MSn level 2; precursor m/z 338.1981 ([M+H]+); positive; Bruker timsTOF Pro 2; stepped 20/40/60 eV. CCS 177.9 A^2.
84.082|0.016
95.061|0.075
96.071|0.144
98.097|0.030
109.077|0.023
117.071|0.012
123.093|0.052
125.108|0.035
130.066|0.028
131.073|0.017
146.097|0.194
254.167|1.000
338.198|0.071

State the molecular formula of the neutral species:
C19H23N5O
Annotated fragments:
254.167 C16H20N3+; 146.097 C10H12N+; 125.108 C7H13N2+; 123.093 C7H11N2+; 96.071 C5H8N2+; 95.061 C5H7N2+
State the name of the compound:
3-(5-methyl-1,3,4-oxadiazol-2-yl)-2-[3-(1-methyl-1H-imidazol-5-yl)propyl]-1,2,3,4-tetrahydroisoquinoline
What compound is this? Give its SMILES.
Cc1nnc(C2Cc3ccccc3CN2CCCc2cncn2C)o1
